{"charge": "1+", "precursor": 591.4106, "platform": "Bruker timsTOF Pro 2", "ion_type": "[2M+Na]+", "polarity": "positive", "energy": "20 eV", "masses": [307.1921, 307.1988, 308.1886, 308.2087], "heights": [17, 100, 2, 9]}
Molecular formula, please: C15H28N2O3
